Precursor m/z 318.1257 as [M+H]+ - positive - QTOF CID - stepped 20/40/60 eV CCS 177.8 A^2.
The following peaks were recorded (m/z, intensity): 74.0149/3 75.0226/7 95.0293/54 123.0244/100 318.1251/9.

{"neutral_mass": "317.1176", "precursor_ion": "C16H17FN3O3+", "fragments": "123.0244 C7H4FO+, 95.0293 C6H4F+, 75.0226 C6H3+", "formula": "C16H16FN3O3", "rdbe": "10", "groups": "amide; benzene ring; piperazine; aryl fluoride", "smiles": "Cc1cc(C(=O)N2CCN(C(=O)c3cccc(F)c3)CC2)on1"}
